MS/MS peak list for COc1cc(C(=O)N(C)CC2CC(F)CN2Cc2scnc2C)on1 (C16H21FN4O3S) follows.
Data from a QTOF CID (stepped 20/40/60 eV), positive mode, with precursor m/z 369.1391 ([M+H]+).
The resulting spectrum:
#Mass;Rel. Int. %
112.023;100.0
369.140;32.8
258.126;18.0
85.012;10.3
227.083;5.0
270.125;4.5
256.110;2.1
CCS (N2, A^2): 181.5
